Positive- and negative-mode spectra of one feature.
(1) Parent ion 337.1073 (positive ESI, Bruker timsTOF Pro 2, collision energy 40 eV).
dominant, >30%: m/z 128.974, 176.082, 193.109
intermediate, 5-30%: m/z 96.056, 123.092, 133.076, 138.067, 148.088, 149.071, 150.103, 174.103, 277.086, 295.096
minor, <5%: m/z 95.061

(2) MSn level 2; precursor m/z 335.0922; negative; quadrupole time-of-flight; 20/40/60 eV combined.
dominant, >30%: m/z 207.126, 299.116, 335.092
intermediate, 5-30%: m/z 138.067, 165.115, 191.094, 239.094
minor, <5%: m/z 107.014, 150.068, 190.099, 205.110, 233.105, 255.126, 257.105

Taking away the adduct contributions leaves 336.1000 from 337.1073 as [M+H]+; 336.0995 from 335.0922 as [M-H]-.
Q: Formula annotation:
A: C15H17ClN4O3
Q: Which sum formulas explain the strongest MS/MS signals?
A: from the [M+H]+ precursor, 193.109 C9H13N4O+; 176.082 C9H10N3O+; 150.103 C8H12N3+; 128.974 C5H2ClO2+; 96.056 C4H6N3+
Q: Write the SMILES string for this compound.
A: CC(=O)Nc1c[nH]nc1C1CCCN(C(=O)c2ccc(Cl)o2)C1
